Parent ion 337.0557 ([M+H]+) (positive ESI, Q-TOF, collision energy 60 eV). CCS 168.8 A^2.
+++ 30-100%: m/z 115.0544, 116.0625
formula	C15H17BrN2O2
fragments	116.0625 C9H8+, 115.0544 C9H7+
smiles	NC(=O)C1CCN(C(=O)C2(c3cccc(Br)c3)CC2)C1
